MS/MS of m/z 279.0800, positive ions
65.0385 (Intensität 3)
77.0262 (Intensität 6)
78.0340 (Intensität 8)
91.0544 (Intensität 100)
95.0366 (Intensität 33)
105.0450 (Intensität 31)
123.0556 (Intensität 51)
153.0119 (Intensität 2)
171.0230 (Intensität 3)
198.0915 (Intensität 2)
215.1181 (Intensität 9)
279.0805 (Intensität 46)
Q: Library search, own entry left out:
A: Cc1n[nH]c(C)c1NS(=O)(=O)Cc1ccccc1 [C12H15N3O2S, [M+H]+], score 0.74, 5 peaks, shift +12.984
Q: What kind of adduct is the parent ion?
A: [M+H]+
Q: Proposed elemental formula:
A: C13H14N2O3S
Q: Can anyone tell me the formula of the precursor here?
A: C13H15N2O3S+
Q: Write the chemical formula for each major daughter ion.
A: 123.0556 C6H7N2O+, 95.0366 C5H5NO+, 91.0544 C7H7+
Q: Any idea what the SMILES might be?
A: O=S(=O)(Cc1ccccc1)NCc1ccnc(O)c1
Q: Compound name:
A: N-[(2-hydroxypyridin-4-yl)methyl]-1-phenylmethanesulfonamide
Q: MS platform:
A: Bruker timsTOF Pro 2
Q: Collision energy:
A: 20/40/60 eV combined
Q: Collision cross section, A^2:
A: 158.8
